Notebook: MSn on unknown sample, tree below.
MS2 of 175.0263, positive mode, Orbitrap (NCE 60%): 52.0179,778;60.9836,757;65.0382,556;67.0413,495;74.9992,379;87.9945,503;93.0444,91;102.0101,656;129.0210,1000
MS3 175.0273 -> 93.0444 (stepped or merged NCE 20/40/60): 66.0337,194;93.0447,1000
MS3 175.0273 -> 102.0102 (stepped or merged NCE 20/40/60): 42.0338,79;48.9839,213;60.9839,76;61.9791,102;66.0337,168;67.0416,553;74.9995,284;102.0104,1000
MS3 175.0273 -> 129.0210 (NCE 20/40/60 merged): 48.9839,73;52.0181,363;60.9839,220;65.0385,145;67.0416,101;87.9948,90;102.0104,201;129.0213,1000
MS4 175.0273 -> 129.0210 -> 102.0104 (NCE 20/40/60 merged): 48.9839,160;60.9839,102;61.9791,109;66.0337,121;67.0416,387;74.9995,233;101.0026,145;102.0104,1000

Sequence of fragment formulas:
C6H8ClN2O2+ -(CH3ClO2)-> C5H5N2+
C6H8ClN2O2+ -(CH2O2)-> C5H6ClN2+ -(CHN)-> C4H5ClN+
ADDUCT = [M+H]+
FORMULA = C6H7ClN2O2
SMILES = C(C(=O)O)n1cc(Cl)c(C)n1
